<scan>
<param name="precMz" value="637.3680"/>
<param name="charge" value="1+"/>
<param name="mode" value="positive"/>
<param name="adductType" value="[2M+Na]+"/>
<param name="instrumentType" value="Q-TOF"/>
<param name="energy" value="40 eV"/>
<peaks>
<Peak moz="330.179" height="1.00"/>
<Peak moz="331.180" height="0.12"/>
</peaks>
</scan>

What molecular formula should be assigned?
C16H25N3O3
What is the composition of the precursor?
C32H50N6NaO6+
Exercise: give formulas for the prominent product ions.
330.179 C16H25N3NaO3+
